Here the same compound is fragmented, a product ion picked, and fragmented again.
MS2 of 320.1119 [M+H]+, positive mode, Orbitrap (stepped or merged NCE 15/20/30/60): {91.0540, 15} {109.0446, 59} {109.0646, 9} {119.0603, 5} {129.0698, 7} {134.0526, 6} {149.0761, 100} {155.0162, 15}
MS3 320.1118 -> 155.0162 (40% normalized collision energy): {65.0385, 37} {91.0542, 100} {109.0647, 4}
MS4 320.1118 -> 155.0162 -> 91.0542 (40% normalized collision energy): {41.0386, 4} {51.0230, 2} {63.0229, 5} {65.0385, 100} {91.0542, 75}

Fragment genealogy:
C17H19FNO2S+ -(C10H12FN)-> C7H7O2S+ -(O2S)-> C7H7+
- Anyone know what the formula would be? C17H18FNO2S
- Resolved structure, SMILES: c1(F)ccc(C2CCCN2S(=O)(=O)c2ccc(C)cc2)cc1
- So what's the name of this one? Ro 67-7476
